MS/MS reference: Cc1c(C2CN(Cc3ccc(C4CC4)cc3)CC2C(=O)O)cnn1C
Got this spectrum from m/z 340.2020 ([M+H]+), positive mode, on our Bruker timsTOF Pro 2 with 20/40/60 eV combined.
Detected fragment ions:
131.086	100
91.055	29
340.203	18
116.063	16
115.055	9
129.071	6
128.063	2
103.055	2
CCS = 188.3
